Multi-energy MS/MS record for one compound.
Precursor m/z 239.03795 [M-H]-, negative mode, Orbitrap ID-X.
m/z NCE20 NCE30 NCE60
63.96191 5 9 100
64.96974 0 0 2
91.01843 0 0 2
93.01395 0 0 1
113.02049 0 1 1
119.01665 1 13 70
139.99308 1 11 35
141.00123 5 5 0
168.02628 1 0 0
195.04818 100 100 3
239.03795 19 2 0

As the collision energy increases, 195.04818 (C10H11O2S-) gives way to 63.96191 (O2S-) as the dominant ion.
Q: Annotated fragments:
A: 195.04818 C10H11O2S-; 139.99308 C6H4O2S-; 119.01665 C4H7O2S-; 63.96191 O2S-
Q: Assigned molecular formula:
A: C11H12O4S
Q: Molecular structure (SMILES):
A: O=C(O)c1ccc(S(=O)(=O)C2CCC2)cc1
